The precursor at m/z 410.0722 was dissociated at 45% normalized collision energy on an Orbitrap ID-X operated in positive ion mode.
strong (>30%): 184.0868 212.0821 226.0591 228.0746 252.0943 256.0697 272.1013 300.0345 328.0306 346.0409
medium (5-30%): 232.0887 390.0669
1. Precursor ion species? [M+H]+
2. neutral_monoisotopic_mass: 409.0651
3. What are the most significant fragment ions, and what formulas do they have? 272.1013 C12H13F3N3O+, 252.0943 C12H12F2N3O+, 212.0821 C12H10N3O+
4. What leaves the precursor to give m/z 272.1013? C2H3O5P
5. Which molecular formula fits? C14H15F3N3O6P
6. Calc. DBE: 8
7. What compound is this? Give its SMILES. O=c1[nH]c2cc(C(F)(F)F)c(N3CCOCC3)cc2n(CP(=O)(O)O)c1=O
8. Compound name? Fanapanel
